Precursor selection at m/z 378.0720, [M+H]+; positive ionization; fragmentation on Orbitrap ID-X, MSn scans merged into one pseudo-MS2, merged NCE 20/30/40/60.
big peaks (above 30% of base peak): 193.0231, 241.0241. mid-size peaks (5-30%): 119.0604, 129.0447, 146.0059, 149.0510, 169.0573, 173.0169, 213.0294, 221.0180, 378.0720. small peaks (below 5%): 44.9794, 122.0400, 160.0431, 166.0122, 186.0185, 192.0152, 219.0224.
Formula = C17H13F2N3O3S
Fragments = 241.0241 C10H7F2N2OS+, 221.0180 C10H6FN2OS+, 193.0231 C9H6FN2S+, 192.0152 C9H5FN2S+, 173.0169 C9H5N2S+, 146.0059 C8H4NS+
Smiles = Cc1cc(C(F)F)nc2sc(C(=O)Nc3ccc4c(c3)OCO4)c(N)c12
